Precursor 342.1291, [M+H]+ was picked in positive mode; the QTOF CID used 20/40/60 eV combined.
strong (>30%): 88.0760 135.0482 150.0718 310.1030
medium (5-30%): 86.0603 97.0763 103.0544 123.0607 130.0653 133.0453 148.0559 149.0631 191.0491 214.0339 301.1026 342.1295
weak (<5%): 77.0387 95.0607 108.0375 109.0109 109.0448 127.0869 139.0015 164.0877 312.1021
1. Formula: C15H20FN3O3S
2. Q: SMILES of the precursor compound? O=S(=O)(N(CCC#N)CCOC)N1CCc2cc(F)ccc2C1
